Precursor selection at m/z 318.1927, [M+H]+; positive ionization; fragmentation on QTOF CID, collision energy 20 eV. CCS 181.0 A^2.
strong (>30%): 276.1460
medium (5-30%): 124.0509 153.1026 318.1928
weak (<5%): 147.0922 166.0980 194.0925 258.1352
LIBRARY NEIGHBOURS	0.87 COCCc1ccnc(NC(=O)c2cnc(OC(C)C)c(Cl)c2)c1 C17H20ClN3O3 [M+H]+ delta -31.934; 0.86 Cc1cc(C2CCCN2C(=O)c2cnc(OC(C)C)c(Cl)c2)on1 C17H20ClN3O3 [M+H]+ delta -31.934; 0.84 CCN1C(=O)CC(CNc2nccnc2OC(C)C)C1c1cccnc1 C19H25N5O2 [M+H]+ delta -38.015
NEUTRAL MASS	317.1852
FORMULA	C16H23N5O2
NEUTRAL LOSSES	C3H6 (propene) to 276.1460
GROUPS	alcohol, pyrrolidine, pyrazole
SMILES	CC(C)Oc1nccnc1N1CC(CO)C(c2cnn(C)c2)C1
